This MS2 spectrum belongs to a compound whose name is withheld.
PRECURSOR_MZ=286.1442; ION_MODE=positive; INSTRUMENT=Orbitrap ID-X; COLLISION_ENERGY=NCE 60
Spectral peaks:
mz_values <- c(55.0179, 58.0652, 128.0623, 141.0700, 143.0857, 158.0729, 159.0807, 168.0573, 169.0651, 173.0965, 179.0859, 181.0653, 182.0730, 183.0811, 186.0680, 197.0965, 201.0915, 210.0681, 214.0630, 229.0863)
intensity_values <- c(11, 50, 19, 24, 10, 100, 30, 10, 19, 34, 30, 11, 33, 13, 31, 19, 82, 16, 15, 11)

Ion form [M+H]+; neutral M computed as 286.1442 - 1.0073 = 285.1369.
The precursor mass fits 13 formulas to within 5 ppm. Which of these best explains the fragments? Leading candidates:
C8H21FN5O3P +1.1 ppm, 63%
C17H19NO3 +1.5 ppm, 100%
C7H17F2N7O3 +2.9 ppm, 65%
C12H20ClN5O +4.5 ppm, 43%
Result: C17H19NO3 explains the most MS/MS signal at +1.5 ppm, RDBE 9.
Identify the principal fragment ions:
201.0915 C13H13O2+, loss of C4H7NO
182.0730 C13H10O+, loss of C4H10NO2
173.0965 C12H13O+, loss of C5H7NO2
158.0729 C11H10O+, loss of C6H10NO2
58.0652 C3H8N+, loss of C14H12O3
Assigned: Galanthaminone / C17H19NO3 / COc1ccc2c3c1OC1CC(=O)C=CC31CCN(C)C2
Pathway/superclass/class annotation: Alkaloids > Tyrosine alkaloids
Which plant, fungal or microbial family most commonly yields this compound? Amaryllidaceae
